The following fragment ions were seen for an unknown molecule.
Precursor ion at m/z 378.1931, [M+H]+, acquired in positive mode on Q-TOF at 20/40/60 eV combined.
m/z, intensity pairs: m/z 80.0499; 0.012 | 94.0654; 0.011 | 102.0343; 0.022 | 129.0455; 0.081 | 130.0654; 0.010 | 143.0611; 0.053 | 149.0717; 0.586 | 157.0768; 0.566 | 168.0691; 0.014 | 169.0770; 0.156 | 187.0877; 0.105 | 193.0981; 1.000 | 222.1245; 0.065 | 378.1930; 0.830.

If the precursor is [M+H]+, then M = 378.1931 - 1.0073 = 377.1858 Da.
Candidates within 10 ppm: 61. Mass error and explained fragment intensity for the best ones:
C18H24FN5O3 -1.3 ppm, 100%
C21H23N5O2 +1.7 ppm, 100%
C19H28N3O3P -2.7 ppm, 100%
C20H28ClN3O2 -3.1 ppm, 100%
Parsimony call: C21H23N5O2 (+1.7 ppm, RDBE 13) beats C18H24FN5O3, which covers the fragments equally but needs more heteroatom kinds.
The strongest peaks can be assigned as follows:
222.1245 C11H16N3O2+, loss of C10H8N2
193.0981 C10H13N2O2+, loss of C11H11N3
187.0877 C11H11N2O+, loss of C10H13N3O
169.0770 C11H9N2+, loss of C10H15N3O2
157.0768 C10H9N2+, loss of C11H15N3O2
149.0717 C8H9N2O+, loss of C13H15N3O
143.0611 C9H7N2+, loss of C12H17N3O2
129.0455 C8H5N2+, loss of C13H19N3O2
Candidate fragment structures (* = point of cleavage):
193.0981 *C(=O)c1nn(C)c2c1CC(C)OC2C
169.0770 *CC(C*)c1cnc2ccccc2n1
143.0611 *C(*)c1cnc2ccccc2n1
129.0455 *c1cnc2ccccc2n1
Taken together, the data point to rac-2-{1-[(5R,7S)-1,5,7-trimethyl-1H,4H,5H,7H-pyrano[3,4-c]pyrazole-3-carbonyl]azetidin-3-yl}quinoxaline (C21H23N5O2; CC1Cc2c(C(=O)N3CC(c4cnc5ccccc5n4)C3)nn(C)c2C(C)O1).
